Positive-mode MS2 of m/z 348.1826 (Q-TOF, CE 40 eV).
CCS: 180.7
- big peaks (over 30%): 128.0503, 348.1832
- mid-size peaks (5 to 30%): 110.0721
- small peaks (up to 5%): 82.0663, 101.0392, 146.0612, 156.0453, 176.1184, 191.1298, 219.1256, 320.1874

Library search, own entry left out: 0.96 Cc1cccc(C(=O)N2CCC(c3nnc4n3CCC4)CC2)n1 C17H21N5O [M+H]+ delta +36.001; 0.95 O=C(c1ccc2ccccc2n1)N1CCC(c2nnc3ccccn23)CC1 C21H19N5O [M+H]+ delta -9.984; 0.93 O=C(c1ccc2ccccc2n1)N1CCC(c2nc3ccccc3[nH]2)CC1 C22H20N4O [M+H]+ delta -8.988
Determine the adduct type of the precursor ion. [M+H]+
Neutral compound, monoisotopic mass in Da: 347.1746
Formulas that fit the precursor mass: C17H30FNOS2 (+0.1 ppm), C20H21N5O (+2.1 ppm), C11H27ClFN5O4 (+5.1 ppm), C19H25NO5 (+5.9 ppm); 40 CHNOPSFCl formulas within 10 ppm
From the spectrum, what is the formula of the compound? C20H21N5O
Putative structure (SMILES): O=C(c1nccc2ccccc12)N1CCC(c2nnc3n2CCC3)CC1
